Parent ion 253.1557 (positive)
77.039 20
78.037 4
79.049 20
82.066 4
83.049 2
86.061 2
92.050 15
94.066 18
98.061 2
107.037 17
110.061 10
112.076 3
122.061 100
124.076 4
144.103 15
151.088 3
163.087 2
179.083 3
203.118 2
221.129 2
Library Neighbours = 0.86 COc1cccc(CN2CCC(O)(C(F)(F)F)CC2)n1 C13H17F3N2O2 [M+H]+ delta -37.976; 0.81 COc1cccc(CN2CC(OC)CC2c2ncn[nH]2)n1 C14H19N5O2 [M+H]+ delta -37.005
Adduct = [M+H]+
Formula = C13H20N2O3
Groups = alcohol; methoxy; tertiary amine; pyridine; pyrrolidine
Smiles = c1cc(CN2CC(OC)CC2CO)nc(OC)c1
Instrument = Bruker timsTOF Pro 2
Collision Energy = 40 eV
Ccs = 153.1
